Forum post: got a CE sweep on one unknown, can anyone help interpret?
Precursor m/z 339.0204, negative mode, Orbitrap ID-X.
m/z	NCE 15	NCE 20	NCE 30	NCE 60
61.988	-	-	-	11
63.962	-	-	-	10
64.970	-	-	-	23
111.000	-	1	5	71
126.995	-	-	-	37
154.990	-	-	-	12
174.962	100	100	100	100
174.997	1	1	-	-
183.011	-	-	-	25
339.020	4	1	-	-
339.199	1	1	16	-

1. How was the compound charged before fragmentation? [M-H]-
2. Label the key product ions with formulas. 174.962 C6H4ClO2S-, 111.000 C6H4Cl-, 64.970 HO2S-, 63.962 O2S-
3. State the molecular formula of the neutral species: C14H13ClN2O4S
4. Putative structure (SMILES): O=C(O)CN(Cc1ccccn1)S(=O)(=O)c1cccc(Cl)c1
